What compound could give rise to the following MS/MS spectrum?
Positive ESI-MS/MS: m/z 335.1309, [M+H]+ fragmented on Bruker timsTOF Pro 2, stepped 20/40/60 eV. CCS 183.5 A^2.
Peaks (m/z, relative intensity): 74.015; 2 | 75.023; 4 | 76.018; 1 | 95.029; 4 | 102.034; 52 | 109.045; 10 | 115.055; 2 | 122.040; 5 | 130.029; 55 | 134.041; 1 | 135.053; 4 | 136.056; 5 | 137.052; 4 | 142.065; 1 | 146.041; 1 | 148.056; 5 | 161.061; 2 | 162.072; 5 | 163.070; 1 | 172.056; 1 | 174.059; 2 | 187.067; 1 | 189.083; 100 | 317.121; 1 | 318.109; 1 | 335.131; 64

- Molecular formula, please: C19H15FN4O
- Best-matching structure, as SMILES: N#Cc1ccc(C(=O)NCCc2ccn(-c3ccc(F)cc3)n2)cc1
- Name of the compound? 4-cyano-N-{2-[1-(4-fluorophenyl)-1H-pyrazol-3-yl]ethyl}benzamide
